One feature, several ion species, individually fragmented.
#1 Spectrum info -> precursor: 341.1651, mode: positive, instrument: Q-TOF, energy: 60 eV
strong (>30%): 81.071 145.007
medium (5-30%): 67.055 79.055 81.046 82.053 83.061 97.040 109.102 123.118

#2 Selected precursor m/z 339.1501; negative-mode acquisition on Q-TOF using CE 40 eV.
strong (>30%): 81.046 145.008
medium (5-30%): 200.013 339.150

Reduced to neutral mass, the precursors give 340.1578 from 341.1651 as [M+H]+; 340.1574 from 339.1501 as [M-H]-.
Which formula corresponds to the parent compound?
C15H24N4O3S
Give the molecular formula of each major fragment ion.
from the [M+H]+ precursor, 145.007 C4H5N2O2S+, 109.102 C8H13+, 83.061 C4H7N2+, 81.071 C6H9+, 79.055 C6H7+
Structural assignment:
Cn1cc(S(=O)(=O)NCC(=O)N2CC(C)(C)C3CCCC32)cn1
